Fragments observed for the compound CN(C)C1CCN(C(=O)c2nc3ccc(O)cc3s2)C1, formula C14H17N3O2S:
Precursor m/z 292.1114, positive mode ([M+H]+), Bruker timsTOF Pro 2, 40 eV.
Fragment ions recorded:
113.071 : 29; 122.990 : 6; 150.001 : 35; 152.017 : 20; 164.017 : 7; 177.996 : 100; 219.021 : 8
